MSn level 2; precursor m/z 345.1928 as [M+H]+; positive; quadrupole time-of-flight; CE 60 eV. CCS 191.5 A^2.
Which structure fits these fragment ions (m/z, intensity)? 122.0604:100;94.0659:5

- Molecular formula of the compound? C18H24N4O3
- SMILES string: Cc1c(C(=O)NCC2CC(c3nc(C4CC4)no3)CC2O)ccn1C
